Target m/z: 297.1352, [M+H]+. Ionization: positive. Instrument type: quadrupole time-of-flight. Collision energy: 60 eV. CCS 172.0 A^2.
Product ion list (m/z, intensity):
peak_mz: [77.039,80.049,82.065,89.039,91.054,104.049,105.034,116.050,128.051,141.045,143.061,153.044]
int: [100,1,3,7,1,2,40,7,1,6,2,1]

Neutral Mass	296.1273
Fragments	141.045 C9H5N2+, 116.050 C8H6N+, 77.039 C6H5+
Diagnostic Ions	77.039 = phenyl
Formula	C16H16N4O2
Rdbe	11
Groups	amide, aniline nitrogen, nitrile, benzene ring, piperidine
Name	1-(4-cyano-2-phenyl-1,3-oxazol-5-yl)piperidine-4-carboxamide
Smiles	N#Cc1nc(-c2ccccc2)oc1N1CCC(C(N)=O)CC1
